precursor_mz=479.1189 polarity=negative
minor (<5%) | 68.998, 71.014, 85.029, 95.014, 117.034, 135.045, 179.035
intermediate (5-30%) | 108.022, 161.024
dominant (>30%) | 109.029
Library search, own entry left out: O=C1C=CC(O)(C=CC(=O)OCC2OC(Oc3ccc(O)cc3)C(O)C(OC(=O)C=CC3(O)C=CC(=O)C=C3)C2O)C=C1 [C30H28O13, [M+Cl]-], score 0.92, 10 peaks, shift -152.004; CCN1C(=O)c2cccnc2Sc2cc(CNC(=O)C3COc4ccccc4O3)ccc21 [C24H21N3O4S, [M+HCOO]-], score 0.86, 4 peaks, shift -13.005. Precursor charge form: [M+HCOO]-. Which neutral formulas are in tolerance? C12H19ClF4N8O3 (+0.5 ppm), C21H22O10 (-1.4 ppm), C16H25F3O8S (-3.5 ppm), C16H26Cl2F2N2O5 (+4.6 ppm); 139 CHNOPSFCl formulas within 5 ppm. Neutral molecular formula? C21H22O10. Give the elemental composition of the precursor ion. C22H23O12-. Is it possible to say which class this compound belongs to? Lipids and lipid-like molecules > Saccharolipids. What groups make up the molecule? ester, ketone, phenol, alcohol, glycoside, benzene ring. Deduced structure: O=C1C=CC(O)(C=CC(=O)OCC2OC(Oc3ccc(O)cc3)C(O)C(O)C2O)C=C1. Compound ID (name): Robustaside D. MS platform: Orbitrap ID-X. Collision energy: 60% (normalized).
